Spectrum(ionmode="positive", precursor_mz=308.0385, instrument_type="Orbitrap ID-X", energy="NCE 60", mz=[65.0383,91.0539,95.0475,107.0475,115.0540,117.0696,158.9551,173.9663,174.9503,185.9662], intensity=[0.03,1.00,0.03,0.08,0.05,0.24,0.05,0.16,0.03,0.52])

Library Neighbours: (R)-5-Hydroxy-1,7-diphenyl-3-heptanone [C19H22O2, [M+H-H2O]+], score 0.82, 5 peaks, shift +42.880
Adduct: [M+H]+
Formula: C13H14BrN3O
Fragments: 185.9662 C5H5BrN3+; 173.9663 C4H5BrN3+; 117.0696 C9H9+; 107.0475 C5H5N3+; 91.0539 C7H7+
Smiles: OC(CNc1ncc(Br)cn1)Cc1ccccc1
